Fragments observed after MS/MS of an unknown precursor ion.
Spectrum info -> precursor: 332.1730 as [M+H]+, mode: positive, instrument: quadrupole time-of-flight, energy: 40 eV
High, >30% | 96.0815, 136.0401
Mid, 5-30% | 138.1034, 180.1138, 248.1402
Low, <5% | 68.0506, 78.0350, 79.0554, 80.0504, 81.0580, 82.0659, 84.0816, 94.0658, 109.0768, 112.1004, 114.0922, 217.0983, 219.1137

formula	C16H21N5O3
smiles	COc1ncccc1C(=O)NC1CCCN(Cc2noc(C)n2)C1
